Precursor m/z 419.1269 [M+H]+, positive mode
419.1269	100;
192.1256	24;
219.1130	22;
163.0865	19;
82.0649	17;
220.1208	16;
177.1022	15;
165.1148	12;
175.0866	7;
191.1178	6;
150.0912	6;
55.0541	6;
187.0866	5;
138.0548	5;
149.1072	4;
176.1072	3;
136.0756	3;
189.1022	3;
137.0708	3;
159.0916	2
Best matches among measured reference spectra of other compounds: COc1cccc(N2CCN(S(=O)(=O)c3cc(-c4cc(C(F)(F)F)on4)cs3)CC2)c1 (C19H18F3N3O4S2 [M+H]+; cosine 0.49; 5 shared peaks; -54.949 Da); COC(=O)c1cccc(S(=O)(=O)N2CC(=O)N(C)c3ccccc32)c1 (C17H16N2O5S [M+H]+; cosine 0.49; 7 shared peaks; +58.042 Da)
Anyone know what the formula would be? C20H22N2O6S
Can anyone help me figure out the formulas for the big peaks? 220.1208 C12H16N2O2+, 219.1130 C12H15N2O2+, 192.1256 C11H16N2O+, 177.1022 C10H13N2O+, 175.0866 C10H11N2O+, 165.1148 C10H15NO+, 163.0865 C9H11N2O+, 82.0649 C5H8N+
Substructures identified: lactam, methoxy, aniline nitrogen, sulfonamide, benzene ring
SMILES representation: COc1cc(NS(=O)(=O)c2ccc3c(c2)OCCO3)ccc1N1CCCCC1=O
Which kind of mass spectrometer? Orbitrap ID-X, MSn scans merged into one pseudo-MS2
Energy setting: stepped or merged NCE 20/40/45/60
